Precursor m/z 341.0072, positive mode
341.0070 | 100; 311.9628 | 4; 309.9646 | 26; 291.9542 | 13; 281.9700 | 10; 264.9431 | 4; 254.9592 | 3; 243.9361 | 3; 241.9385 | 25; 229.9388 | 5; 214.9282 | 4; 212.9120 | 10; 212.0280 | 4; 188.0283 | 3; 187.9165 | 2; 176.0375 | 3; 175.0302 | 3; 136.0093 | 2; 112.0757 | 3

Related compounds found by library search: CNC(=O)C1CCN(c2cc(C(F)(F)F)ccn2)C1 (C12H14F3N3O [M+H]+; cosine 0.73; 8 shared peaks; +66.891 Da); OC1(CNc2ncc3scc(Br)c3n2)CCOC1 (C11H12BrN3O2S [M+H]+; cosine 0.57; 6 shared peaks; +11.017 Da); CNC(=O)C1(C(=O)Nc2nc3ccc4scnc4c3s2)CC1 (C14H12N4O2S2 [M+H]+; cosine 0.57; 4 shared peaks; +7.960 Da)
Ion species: [M+H]+
Best-fit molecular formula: C12H13BrN4OS
State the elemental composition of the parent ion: C12H14BrN4OS+
How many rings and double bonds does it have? 8
Top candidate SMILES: CNC(=O)C1CCN(c2ncnc3cc(Br)sc23)C1
MS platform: Bruker timsTOF Pro 2
Energy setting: stepped 20/40/60 eV
CCS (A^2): 168.3
